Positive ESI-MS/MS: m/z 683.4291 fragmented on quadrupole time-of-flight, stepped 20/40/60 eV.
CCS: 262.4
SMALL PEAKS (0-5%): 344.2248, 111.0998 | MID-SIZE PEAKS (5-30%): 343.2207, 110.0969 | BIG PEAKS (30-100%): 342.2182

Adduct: [2M+H]+
Formula: C20H27N3O2
Fragments: 342.2182 C20H28N3O2+, 110.0969 C7H12N+
Name: N-[3-(piperidine-1-carbonyl)phenyl]-hexahydro-1H-pyrrolizine-7a-carboxamide
Smiles: C1CCN(C(=O)c2cccc(NC(=O)C34CCCN3CCC4)c2)CC1
